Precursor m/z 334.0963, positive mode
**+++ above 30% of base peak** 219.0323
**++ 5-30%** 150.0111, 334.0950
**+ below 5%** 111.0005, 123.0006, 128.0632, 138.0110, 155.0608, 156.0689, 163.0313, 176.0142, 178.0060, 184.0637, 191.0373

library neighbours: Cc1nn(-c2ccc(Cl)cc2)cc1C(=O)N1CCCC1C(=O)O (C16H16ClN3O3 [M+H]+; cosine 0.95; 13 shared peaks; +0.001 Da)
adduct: [M+H]+
formula: C16H16ClN3O3
fragments: 219.0323 C11H8ClN2O+
groups: carboxylic acid; amide; benzene ring; pyrrolidine; pyrazole; aryl chloride
smiles: Cc1nn(-c2ccc(Cl)cc2)cc1C(=O)N1CCC(C(=O)O)C1
name: 1-[1-(4-chlorophenyl)-3-methyl-1H-pyrazole-4-carbonyl]pyrrolidine-3-carboxylic acid
instrument: Bruker timsTOF Pro 2
collision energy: stepped 20/40/60 eV
ccs: 256.0
